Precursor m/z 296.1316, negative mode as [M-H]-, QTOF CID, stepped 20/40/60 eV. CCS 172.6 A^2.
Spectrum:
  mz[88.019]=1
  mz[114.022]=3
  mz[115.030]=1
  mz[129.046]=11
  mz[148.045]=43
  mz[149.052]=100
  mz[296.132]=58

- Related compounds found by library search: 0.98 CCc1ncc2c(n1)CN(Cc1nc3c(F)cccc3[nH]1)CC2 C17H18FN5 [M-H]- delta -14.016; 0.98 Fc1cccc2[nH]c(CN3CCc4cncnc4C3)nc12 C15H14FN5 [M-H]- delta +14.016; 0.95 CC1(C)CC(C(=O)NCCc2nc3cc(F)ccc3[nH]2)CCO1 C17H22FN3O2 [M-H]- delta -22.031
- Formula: C16H16FN5
- Top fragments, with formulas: 149.052 C8H6FN2-, 148.045 C8H5FN2-, 129.046 C8H5N2-
- Please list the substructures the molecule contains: tertiary amine, benzene ring, imidazole, pyrimidine, aryl fluoride
- Write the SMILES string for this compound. Cc1ncc2c(n1)CN(Cc1nc3c(F)cccc3[nH]1)CC2
